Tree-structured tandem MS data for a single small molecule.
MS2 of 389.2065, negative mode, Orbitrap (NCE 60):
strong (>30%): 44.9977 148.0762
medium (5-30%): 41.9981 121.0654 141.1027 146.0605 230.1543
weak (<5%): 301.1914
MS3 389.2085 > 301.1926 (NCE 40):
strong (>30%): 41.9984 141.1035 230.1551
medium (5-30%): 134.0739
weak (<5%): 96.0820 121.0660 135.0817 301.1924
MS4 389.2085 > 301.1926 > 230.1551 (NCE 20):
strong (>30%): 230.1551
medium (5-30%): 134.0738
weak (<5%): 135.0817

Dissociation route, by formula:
C21H29N2O5- -(C3H4O3)-> C18H25N2O2- -(C3H5NO)-> C15H20NO-
{"adduct": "[M+HCOO]-", "formula": "C20H28N2O3", "smiles": "CCc1cccc2c1OCCC2NC(=O)C1(NC(C)=O)CCCCC1"}
